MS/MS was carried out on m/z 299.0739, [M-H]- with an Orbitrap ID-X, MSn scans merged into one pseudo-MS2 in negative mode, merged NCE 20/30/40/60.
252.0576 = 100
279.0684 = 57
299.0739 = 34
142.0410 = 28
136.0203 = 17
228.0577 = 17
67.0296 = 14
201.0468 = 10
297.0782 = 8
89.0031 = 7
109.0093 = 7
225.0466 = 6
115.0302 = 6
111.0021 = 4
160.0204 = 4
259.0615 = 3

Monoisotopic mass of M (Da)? 300.0823
Which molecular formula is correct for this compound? C15H10F2N4O
Proposed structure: O=C(Nc1cc(F)ccc1F)c1ccc(-n2cccn2)nc1
